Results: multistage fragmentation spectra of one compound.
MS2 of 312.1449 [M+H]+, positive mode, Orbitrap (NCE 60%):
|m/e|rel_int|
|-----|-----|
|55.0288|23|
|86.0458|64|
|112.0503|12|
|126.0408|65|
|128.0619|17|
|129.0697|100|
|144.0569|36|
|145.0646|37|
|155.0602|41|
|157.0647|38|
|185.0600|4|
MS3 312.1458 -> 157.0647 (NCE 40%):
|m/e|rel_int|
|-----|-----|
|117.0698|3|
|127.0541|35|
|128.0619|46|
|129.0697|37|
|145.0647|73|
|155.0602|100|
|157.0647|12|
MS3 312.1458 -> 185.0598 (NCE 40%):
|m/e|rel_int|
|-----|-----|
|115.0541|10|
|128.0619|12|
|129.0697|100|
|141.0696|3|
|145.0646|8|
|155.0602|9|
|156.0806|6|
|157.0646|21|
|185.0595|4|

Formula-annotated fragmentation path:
C16H18N5O2+ -(C5H9N5O)-> C11H9O+
C16H18N5O2+ -(C4H9N5)-> C12H9O2+
{"formula": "C16H17N5O2", "name": "2-(2-naphthyloxy)-N-(2-propyl-2H-tetraazol-5-yl)acetamide", "smiles": "CCCn1nnc(NC(=O)COc2ccc3ccccc3c2)n1"}
